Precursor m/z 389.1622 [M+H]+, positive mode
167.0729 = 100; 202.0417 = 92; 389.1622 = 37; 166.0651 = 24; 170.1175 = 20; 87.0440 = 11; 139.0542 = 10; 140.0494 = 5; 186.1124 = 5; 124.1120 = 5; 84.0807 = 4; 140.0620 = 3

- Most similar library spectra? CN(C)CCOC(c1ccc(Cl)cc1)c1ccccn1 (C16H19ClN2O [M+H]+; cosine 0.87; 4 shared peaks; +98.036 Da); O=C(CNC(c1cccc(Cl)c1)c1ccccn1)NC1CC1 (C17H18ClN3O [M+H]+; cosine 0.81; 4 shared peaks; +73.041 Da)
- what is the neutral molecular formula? C21H25ClN2O3
- Composition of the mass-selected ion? C21H26ClN2O3+
- MS2 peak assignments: 202.0417 C12H9ClN+, 167.0729 C12H9N+, 166.0651 C12H8N+
- What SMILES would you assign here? n1ccccc1C(OC1CCN(CCCC(=O)O)CC1)c1ccc(Cl)cc1
- Structure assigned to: Bepotastine
- Instrument: Orbitrap ID-X, MSn scans merged into one pseudo-MS2
- CE: stepped or merged NCE 15/20/30/40/60
